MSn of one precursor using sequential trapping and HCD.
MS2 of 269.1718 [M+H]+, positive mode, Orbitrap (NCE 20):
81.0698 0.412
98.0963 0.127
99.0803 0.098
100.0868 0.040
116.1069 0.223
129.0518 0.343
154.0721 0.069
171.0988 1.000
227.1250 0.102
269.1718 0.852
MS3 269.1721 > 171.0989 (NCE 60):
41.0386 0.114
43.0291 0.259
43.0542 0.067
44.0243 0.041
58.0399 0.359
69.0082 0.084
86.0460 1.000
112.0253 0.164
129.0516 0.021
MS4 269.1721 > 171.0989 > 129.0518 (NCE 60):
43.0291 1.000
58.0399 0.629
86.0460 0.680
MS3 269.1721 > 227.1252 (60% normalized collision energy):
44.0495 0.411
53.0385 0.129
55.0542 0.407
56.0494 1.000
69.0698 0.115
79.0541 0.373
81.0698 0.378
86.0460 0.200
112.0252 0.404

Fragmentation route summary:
C11H21N6O2+ -(C6H10O)-> C5H11N6O+ -(C3H6)-> C2H5N6O+
C11H21N6O2+ -(C3H6)-> C8H15N6O2+
Q: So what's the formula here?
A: C11H20N6O2
Q: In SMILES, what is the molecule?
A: CCC1OCCC1NC(=O)Nc1nnn(C(C)C)n1
Q: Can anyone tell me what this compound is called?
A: rac-3-[(2R,3S)-2-ethyloxolan-3-yl]-1-[2-(propan-2-yl)-2H-1,2,3,4-tetrazol-5-yl]urea
